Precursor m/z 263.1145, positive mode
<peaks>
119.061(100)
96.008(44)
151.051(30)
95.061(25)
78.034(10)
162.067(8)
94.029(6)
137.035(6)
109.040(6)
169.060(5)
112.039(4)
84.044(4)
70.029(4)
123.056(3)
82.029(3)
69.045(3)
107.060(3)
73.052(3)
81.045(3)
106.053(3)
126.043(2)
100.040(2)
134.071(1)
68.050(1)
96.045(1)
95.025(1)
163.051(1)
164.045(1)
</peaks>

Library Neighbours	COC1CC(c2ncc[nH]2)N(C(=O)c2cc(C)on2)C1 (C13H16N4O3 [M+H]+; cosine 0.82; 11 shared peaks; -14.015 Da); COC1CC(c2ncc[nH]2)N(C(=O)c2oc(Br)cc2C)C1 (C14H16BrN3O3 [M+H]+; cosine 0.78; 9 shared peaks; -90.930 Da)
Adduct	[M+H]+
Formula	C12H14N4O3
Fragments	151.051 C7H7N2O2+, 119.061 C7H7N2+, 96.008 C4H2NO2+, 95.061 C5H7N2+, 78.034 C5H4N+
Name	3-[(2S,4R)-2-(1H-imidazol-2-yl)-4-methoxypyrrolidine-1-carbonyl]-1,2-oxazole
Smiles	COC1CC(c2ncc[nH]2)N(C(=O)c2ccon2)C1
Instrument	Bruker timsTOF Pro 2
Collision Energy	40 eV
Ccs	155.1
